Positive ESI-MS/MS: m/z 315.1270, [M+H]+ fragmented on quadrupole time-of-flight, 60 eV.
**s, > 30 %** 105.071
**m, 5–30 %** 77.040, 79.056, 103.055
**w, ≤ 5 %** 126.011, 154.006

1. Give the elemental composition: C18H19ClN2O
2. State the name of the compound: 2-chloro-N-cyclopropyl-4-{[(2-methylphenyl)methyl]amino}benzamide
3. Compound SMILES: Cc1ccccc1CNc1ccc(C(=O)NC2CC2)c(Cl)c1
